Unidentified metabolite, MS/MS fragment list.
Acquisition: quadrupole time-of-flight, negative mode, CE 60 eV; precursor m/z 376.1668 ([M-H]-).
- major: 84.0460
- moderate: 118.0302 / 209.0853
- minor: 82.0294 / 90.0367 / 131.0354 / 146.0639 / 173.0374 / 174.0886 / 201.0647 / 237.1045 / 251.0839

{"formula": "C22H23N3O3", "smiles": "O=C(Nc1cccc(C(=O)NC2CC2)c1)c1cccc(CN2CCCC2=O)c1"}
